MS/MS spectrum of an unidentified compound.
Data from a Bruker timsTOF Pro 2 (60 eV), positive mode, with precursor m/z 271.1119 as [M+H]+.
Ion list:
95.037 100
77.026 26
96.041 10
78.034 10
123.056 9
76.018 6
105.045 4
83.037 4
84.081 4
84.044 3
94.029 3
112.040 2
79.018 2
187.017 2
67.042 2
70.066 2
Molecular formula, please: C12H18N2O3S
Annotated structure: C=C(C)CN(C)S(=O)(=O)c1ccc(OCC)nc1
